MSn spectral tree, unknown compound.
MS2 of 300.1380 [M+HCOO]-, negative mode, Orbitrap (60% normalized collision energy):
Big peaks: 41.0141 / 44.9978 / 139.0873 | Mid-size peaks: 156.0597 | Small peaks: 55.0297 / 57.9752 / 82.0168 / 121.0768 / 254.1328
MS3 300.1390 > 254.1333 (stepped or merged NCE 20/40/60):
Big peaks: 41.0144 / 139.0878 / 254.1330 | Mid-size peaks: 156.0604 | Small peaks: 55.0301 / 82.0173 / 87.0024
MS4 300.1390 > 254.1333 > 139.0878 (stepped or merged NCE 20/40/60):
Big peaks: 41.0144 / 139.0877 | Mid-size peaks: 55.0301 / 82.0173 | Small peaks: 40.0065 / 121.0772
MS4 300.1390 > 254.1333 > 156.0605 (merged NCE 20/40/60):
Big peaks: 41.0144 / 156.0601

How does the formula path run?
C13H22N3O3S- -(CH2O2)-> C12H20N3OS- -(C6H10O)-> C6H10N3S-
- Formula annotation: C12H21N3OS
- Report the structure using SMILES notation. CC(C)(C)c1nsc(NCC2(O)CCCC2)n1
